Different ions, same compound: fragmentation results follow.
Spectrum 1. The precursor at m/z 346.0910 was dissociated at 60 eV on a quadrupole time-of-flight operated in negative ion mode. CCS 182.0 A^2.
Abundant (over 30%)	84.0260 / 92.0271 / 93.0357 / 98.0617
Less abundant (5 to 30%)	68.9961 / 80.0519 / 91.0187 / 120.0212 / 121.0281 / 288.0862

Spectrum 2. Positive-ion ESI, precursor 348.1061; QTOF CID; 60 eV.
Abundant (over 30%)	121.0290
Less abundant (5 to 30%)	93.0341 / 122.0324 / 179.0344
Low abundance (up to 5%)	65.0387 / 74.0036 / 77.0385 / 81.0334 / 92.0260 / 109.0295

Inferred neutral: 347.0983 from 346.0910 as [M-H]-, 347.0988 from 348.1061 as [M+H]+
formula: C15H16F3NO5
fragments: from the [M-H]- precursor, 288.0862 C13H13F3NO3-, 120.0212 C7H4O2-, 98.0617 C5H8NO-, 92.0271 C6H4O-, 68.9961 CF3-
name: 2-{4-[2-methyl-6-(trifluoromethyl)morpholine-4-carbonyl]phenoxy}acetic acid
smiles: CC1CN(C(=O)c2ccc(OCC(=O)O)cc2)CC(C(F)(F)F)O1
